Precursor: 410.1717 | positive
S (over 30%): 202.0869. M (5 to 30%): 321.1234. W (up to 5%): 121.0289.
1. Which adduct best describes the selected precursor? [M+H]+
2. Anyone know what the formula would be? C22H23N3O5
3. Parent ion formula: C22H24N3O5+
4. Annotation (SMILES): COC(=O)CNC(=O)c1ccc(NC(=O)c2ccc(N3CCCCC3=O)cc2)cc1
5. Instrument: Bruker timsTOF Pro 2
6. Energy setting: 40 eV
7. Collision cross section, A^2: 197.3
